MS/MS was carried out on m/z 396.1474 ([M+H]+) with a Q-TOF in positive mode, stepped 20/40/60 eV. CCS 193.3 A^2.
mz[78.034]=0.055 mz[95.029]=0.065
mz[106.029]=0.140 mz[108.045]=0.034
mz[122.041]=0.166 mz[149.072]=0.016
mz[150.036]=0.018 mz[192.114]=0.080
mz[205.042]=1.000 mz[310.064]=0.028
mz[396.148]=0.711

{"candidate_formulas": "C21H22N3O3P (+0.6 ppm), C11H20F2N9O3P (+1.6 ppm), C20H18FN5O3 (+1.9 ppm), C22H21NO6 (+8.2 ppm), C12H19F2N7O6 (+9.2 ppm); 126 CHNOPSFCl formulas within 10 ppm", "formula": "C20H18FN5O3", "fragments": "205.042 C10H6FN2O2+, 108.045 C6H6NO+, 95.029 C6H4F+, 78.034 C5H4N+", "smiles": "O=C(c1cccnc1)N1CCN(C(=O)c2nn(-c3ccc(F)cc3)cc2O)CC1"}
